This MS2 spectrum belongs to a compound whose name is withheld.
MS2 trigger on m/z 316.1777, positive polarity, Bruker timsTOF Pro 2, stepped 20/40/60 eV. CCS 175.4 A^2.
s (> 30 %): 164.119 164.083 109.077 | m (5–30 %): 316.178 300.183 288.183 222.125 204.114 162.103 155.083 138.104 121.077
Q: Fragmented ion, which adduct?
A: [M+H]+
Q: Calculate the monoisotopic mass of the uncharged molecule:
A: 315.1695
Q: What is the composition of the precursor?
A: C16H22N5O2+
Q: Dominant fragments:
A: 164.119 C9H14N3+, 164.083 C8H10N3O+, 109.077 C6H9N2+
Q: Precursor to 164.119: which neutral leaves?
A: C7H8N2O2
Q: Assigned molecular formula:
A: C16H21N5O2
Q: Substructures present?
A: amide; aniline nitrogen; pyridine; pyrazole
Q: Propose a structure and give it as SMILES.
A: CN(C)c1cccc(NC(=O)C2CCOC2c2ccnn2C)n1
